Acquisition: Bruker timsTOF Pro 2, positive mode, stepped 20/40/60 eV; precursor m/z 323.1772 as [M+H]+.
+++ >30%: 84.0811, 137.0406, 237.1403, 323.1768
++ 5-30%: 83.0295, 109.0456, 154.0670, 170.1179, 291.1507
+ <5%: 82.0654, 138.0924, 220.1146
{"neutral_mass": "322.1693", "precursor_ion": "C17H24FN2O3+", "fragments": "291.1507 C16H20FN2O2+; 237.1403 C13H18FN2O+; 137.0406 C8H6FO+; 109.0456 C7H6F+; 84.0811 C5H10N+", "neutral_losses": "CH4O (methanol) to 291.1507", "diagnostic_ions": "109.0456 = fluorobenzyl; 84.0811 = tetrahydropyridinium (piperidine type)", "formula": "C17H23FN2O3", "rdbe": "7", "groups": "amide; methoxy; benzene ring; piperidine; aryl fluoride", "smiles": "COCCC(=O)N1CCC(NC(=O)c2cc(C)ccc2F)CC1", "name": "2-fluoro-N-[1-(3-methoxypropanoyl)piperidin-4-yl]-5-methylbenzamide"}
